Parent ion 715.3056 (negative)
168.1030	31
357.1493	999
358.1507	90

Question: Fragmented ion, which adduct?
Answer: [2M-H]-
Question: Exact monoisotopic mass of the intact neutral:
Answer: 358.1562
Question: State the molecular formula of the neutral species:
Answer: C16H26N2O5S
Question: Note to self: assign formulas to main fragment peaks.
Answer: 357.1493 C16H25N2O5S-; 168.1030 C9H14NO2-
Question: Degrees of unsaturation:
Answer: 5
Question: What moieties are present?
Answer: carboxylic acid; amide; sulfonamide; piperidine; pyrrolidine
Question: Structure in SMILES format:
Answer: CS(=O)(=O)N1CCCC(C(=O)N2C(C(=O)O)CC3CCCCC32)C1
Question: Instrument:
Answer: Bruker timsTOF Pro 2
Question: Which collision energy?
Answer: 40 eV
Question: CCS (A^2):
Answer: 257.2
